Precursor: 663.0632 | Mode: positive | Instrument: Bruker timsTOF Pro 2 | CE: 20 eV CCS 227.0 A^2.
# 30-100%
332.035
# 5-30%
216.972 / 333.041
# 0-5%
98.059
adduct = [2M+H]+
formula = C13H14ClNO5S
fragments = 216.972 C8H6ClO3S+, 98.059 C5H8NO+
rdbe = 7
smiles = CS(=O)(=O)c1ccc(Cl)c(C(=O)N(CC(=O)O)C2CC2)c1
